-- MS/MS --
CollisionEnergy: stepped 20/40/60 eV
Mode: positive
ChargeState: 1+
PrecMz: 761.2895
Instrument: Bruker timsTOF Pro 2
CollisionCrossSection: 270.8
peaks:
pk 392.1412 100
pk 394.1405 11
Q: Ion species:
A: [2M+Na]+
Q: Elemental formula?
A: C20H23N3O2S
Q: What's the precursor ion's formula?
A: C40H46N6NaO4S2+
